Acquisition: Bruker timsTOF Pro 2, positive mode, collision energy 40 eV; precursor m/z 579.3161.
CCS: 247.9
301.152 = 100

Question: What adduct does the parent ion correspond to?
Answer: [2M+Na]+
Question: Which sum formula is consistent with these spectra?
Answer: C15H22N2O3
Question: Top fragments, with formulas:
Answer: 301.152 C15H22N2NaO3+
